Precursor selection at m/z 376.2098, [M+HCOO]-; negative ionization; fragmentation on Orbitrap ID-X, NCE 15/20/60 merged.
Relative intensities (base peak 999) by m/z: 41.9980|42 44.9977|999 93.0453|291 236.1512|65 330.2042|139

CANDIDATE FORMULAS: C16H33N3S2 (0.0 ppm), C21H27F2N (+1.3 ppm), C16H25N7O (-1.4 ppm), C15H29N3O5 (+2.6 ppm); 8 CHNOPSFCl formulas within 5 ppm
FORMULA: C16H25N7O
DIAGNOSTIC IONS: 41.9980 = cyanate
GROUPS: urea, piperidine, pyrazole
SMILES: C(=O)(NC(C)c1cn[nH]c1)N1CCCC(Cn2nc(C)nc2C)C1
